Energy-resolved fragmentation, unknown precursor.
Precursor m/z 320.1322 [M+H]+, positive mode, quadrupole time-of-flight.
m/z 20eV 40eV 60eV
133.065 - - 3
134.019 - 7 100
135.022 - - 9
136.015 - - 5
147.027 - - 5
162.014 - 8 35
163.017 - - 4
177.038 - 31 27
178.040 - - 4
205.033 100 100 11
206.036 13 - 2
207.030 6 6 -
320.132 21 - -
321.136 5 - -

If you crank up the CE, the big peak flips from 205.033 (C11H9O2S+) to 134.019 (C8H6S+).
Main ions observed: 205.033 C11H9O2S+, 177.038 C10H9OS+, 162.014 C9H6OS+, 134.019 C8H6S+. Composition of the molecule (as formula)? C17H21NO3S. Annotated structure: COCC1CCN(C(=O)c2sc3ccc(OC)cc3c2C)C1.
